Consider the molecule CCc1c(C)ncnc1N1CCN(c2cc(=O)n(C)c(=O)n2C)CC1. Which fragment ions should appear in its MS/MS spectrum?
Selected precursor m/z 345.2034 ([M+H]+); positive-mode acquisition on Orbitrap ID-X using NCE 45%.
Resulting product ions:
| m/z | I | Annotation |
| ----- | ----- | ----- |
| 164.1180 | 100 | C9H14N3+ |
| 190.1336 | 36 | C11H16N3+ |
| 345.2026 | 20 | C17H25N6O2+ |
| 205.1445 | 11 | C11H17N4+ |
| 207.1603 | 10 | C11H19N4+ |
| 162.1023 | 10 | C9H12N3+ |
| 182.0922 | 10 | C8H12N3O2+ |
| 275.1501 | 6 |  |
| 149.0945 | 5 | C8H11N3+ |
| 82.0286 | 4 |  |
| 84.0442 | 4 |  |
| 83.0602 | 3 | C4H7N2+ |
| 71.0602 | 3 |  |
| 257.1393 | 3 |  |
| 229.1447 | 3 |  |
| 160.0867 | 2 | C9H10N3+ |
| 125.0708 | 2 |  |
| 191.1290 | 2 | C10H15N4+ |
| 99.0915 | 2 |  |
| 148.0869 | 2 | C8H10N3+ |
